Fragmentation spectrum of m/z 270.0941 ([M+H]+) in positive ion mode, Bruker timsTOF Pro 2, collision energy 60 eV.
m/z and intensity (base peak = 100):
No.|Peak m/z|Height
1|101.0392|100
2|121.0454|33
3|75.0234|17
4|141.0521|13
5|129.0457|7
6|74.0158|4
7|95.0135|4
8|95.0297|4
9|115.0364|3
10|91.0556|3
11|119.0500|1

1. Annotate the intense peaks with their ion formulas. 141.0521 C8H7F2+; 115.0364 C6H5F2+; 95.0297 C6H4F+; 75.0234 C6H3+
2. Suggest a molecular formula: C13H13F2NO3
3. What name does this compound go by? 1-{[2-(2,6-difluorophenyl)ethyl]carbamoyl}cyclopropane-1-carboxylic acid
4. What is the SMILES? O=C(O)C1(C(=O)NCCc2c(F)cccc2F)CC1
